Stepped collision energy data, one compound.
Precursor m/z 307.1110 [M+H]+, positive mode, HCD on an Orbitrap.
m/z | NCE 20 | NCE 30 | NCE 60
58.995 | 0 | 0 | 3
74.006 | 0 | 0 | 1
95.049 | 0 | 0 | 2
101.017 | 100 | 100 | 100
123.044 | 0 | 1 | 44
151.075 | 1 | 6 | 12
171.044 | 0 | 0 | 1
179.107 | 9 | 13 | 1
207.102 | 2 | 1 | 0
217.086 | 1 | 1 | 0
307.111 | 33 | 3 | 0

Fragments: 179.107 C11H15O2+; 151.075 C9H11O2+; 101.017 C3H5N2S+
Formula: C15H18N2O3S
Smiles: CCOc1ccc(CC(=O)Nc2nccs2)cc1OCC
